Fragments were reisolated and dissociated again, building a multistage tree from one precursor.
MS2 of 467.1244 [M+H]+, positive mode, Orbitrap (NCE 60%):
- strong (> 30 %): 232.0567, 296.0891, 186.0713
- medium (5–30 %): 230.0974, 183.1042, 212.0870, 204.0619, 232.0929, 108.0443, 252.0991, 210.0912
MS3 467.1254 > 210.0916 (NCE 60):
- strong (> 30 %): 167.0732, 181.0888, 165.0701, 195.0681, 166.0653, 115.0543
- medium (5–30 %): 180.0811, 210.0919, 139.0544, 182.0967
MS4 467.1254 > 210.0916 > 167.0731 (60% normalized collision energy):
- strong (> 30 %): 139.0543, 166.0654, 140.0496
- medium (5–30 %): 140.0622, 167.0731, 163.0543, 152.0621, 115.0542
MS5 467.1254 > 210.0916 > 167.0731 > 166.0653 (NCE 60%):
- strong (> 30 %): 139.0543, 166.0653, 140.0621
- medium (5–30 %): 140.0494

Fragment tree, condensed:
C22H22F3N2O4S+ -(C8H10F3NO3S)-> C14H12NO+ -(C2H3O)-> C12H9N+ -(H)-> C12H8N+
1. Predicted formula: C22H21F3N2O4S
2. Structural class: Anilides
3. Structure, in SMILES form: Cc1c(C(=O)Nc2ccc(S(C)(=O)=O)cc2)cn(CCO)c1-c1ccccc1C(F)(F)F
4. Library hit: Esaxerenone
